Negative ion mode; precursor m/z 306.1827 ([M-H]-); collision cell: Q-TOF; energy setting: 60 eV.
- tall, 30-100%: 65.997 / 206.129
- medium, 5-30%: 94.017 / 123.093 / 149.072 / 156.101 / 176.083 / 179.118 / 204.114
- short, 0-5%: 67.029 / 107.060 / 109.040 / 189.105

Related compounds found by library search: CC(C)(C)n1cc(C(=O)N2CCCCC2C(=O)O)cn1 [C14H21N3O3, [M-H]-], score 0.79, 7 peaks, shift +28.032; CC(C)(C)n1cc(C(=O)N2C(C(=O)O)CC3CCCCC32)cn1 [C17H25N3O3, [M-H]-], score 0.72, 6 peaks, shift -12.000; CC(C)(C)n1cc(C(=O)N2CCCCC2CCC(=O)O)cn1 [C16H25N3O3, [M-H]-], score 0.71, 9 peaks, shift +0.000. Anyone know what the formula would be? C16H25N3O3. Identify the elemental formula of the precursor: C16H24N3O3-. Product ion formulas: 206.129 C11H16N3O-; 204.114 C11H14N3O-; 179.118 C10H15N2O-; 149.072 C8H9N2O-; 123.093 C7H11N2-. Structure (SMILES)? CC(C)(C)n1cc(C(=O)N2CCCC(CCC(=O)O)C2)cn1.
